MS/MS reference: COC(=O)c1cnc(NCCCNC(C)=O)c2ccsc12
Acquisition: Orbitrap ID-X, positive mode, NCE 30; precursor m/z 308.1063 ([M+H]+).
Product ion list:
58.065=29[C3H8N+] 72.044=50[C3H6NO+] 100.076=1000[C5H10NO+] 177.012=86[C8H5N2OS+] 209.038=104[C9H9N2O2S+] 221.038=33[C10H9N2O2S+] 249.069=351[C12H13N2O2S+] 276.080=306[C13H14N3O2S+] 290.096=103[C14H16N3O2S+] 308.106=191[C14H18N3O3S+]
